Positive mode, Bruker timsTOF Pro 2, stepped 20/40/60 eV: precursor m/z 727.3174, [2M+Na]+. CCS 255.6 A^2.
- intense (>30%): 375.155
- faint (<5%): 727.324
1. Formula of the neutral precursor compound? C18H20N6O2
